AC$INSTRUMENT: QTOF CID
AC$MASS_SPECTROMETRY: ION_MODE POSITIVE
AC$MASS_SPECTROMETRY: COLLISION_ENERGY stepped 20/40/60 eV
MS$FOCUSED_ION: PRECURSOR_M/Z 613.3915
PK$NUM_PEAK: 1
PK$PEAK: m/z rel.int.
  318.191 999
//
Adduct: [2M+Na]+. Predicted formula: C14H25N5O2. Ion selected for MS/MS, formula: C28H50N10NaO4+. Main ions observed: 318.191 C14H25N5NaO2+.
